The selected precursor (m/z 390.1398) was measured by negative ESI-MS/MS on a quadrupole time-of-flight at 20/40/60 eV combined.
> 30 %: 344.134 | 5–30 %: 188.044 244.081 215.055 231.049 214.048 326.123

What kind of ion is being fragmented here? [M+HCOO]-
Which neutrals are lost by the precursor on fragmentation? CH2O2 (formic acid from the adduct) to 344.134
Chemical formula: C14H18F3N5O2
Molecular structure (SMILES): Cc1c(N2CCCC(O)(CO)C2)nn2c(C(F)(F)F)nnc2c1C
